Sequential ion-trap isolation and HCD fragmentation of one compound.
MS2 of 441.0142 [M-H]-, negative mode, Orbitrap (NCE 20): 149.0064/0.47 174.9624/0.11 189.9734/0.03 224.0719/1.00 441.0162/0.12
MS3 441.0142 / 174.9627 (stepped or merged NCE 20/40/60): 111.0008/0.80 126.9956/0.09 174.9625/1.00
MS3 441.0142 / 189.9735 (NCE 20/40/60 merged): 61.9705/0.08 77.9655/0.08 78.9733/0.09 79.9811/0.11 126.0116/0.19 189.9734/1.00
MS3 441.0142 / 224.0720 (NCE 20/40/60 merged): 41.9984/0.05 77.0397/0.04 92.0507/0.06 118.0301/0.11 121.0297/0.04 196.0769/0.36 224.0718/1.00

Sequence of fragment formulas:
C21H14ClN2O3S2-, minus C15H10N2OS gives C6H4ClO2S-
Formula: C21H15ClN2O3S2
Smiles: c1ccccc1C1SC(=NS(=O)(=O)c2ccc(Cl)cc2)N(c2ccccc2)C1=O
Name: 4-chloro-N-[(2Z)-4-oxo-3,5-diphenyl-1,3-thiazolidin-2-ylidene]benzenesulfonamide
